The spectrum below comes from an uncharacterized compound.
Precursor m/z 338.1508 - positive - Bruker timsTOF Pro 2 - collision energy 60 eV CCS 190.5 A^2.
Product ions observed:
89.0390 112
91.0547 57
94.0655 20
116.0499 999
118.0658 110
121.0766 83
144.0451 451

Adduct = [M+H]+
Formula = C19H19N3O3
Smiles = CCOC(=O)N(C)c1ccc(NC(=O)c2ccc3cc[nH]c3c2)cc1
